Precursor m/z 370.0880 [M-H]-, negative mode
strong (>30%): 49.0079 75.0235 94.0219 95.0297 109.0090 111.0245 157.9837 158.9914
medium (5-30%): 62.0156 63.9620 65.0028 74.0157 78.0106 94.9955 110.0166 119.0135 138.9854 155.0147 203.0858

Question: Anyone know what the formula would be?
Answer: C15H18FN3O5S
Question: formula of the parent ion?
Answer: C15H17FN3O5S-
Question: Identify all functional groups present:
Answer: carboxylic acid, methoxy, sulfonamide, benzene ring, pyrazole, aryl fluoride
Question: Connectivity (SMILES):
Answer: COCCn1nc(C)c(NS(=O)(=O)c2ccc(C(=O)O)c(F)c2)c1C
Question: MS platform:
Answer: Orbitrap ID-X
Question: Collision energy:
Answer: NCE 60%
